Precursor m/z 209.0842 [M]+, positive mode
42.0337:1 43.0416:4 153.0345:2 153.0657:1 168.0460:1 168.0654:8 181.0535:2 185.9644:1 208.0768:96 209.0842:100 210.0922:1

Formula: C11H12FNO2
Groups: carboxylic acid, aniline nitrogen, benzene ring, pyrrolidine, aryl fluoride
Smiles: O=C(O)c1ccc(N2CCCC2)c(F)c1
Name: 3-fluoro-4-pyrrolidinobenzoic acid
Instrument: Orbitrap ID-X
Collision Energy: NCE 20%
